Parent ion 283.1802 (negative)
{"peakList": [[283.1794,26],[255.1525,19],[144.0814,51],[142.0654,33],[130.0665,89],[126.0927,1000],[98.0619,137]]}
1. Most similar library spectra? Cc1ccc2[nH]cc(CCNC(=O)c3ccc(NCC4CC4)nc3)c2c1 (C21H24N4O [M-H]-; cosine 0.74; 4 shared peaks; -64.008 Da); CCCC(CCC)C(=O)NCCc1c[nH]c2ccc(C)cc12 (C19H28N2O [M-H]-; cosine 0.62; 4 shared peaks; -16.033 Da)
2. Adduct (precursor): [M-H]-
3. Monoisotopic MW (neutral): 284.1889
4. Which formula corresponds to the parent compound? C18H24N2O
5. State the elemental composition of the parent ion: C18H23N2O-
6. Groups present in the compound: amide; benzene ring; indole
7. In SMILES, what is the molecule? CCC1(C(=O)NCCc2c[nH]c3cccc(C)c23)CCC1
8. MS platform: Bruker timsTOF Pro 2
9. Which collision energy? 40 eV
10. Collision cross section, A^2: 169.1
